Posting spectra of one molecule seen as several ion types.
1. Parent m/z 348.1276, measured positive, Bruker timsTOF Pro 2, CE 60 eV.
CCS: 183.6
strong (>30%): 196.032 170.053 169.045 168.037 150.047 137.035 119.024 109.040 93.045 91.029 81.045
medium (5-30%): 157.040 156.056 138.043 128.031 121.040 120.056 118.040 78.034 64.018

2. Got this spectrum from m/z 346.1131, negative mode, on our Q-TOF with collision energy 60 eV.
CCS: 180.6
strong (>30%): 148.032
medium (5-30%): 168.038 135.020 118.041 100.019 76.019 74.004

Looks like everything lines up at 347.1203 from 348.1276 as [M+H]+, 347.1204 from 346.1131 as [M-H]- neutral.
- What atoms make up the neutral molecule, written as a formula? C16H15F2N5O2
- Interpreted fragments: from the [M-H]- precursor, 168.038 C7H4F2N3-, 148.032 C7H3FN3-, 135.020 C6H3N2O2-, 118.041 C6H4N3-, 100.019 C7H2N-
- Write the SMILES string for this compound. CC(C)Oc1ncccc1NC(=O)c1ccc2nnc(C(F)F)n2c1
